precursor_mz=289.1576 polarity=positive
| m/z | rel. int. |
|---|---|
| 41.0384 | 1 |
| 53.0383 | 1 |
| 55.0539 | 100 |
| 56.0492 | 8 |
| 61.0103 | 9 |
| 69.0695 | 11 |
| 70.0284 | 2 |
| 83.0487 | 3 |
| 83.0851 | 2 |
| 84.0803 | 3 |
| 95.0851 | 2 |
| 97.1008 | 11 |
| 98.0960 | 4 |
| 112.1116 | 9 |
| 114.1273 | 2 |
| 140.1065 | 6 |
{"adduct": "[M+H]+", "formula": "C13H24N2O3S", "fragments": "112.1116 C7H14N+, 97.1008 C7H13+, 69.0695 C5H9+, 61.0103 C2H5S+, 55.0539 C4H7+", "diagnostic_ions": "84.0803 = tetrahydropyridinium (piperidine type)", "groups": "carboxylic acid, urea, thioether, piperidine", "smiles": "CSCCC(NC(=O)N1CC(C)CC(C)C1)C(=O)O", "instrument": "Orbitrap ID-X", "collision_energy": "NCE 60%"}
